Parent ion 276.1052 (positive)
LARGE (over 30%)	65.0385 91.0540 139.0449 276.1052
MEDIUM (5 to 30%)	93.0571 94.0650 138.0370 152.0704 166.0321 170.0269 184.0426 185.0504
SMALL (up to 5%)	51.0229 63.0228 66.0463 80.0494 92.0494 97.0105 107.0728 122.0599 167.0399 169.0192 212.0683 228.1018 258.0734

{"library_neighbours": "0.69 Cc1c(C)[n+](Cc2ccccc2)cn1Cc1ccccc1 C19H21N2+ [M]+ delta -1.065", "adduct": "[M+H]+", "formula": "C15H17NO2S", "fragments": "185.0504 C8H11NO2S+, 139.0449 C7H9NS+, 94.0650 C6H8N+, 93.0571 C6H7N+, 91.0540 C7H7+", "diagnostic_ions": "91.0540 = benzyl/tropylium", "smiles": "COc1cc(C)nc(OC)c1SCc1ccccc1", "instrument": "Orbitrap ID-X, MSn scans merged into one pseudo-MS2", "collision_energy": "stepped or merged NCE 20/30/40/60"}
